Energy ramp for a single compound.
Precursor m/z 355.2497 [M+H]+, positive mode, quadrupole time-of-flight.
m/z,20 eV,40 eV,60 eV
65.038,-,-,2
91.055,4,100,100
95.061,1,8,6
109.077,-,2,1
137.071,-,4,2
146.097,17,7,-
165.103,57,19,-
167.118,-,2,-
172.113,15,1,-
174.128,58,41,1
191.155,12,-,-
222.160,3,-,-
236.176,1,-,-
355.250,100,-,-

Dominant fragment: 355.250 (C21H31N4O+) at low energy, 91.055 (C7H7+) at high energy.
Which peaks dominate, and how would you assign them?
191.155 C12H19N2+, 174.128 C12H16N+, 172.113 C12H14N+, 165.103 C9H13N2O+, 146.097 C10H12N+, 91.055 C7H7+
What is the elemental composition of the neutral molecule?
C21H30N4O
SMILES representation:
c1cccc(CN2CCC(NC3CCCOC3c3cnn(C)c3)CC2)c1
Compound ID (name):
1-benzyl-N-[(2R,3S)-2-(1-methyl-1H-pyrazol-4-yl)oxan-3-yl]piperidin-4-amine
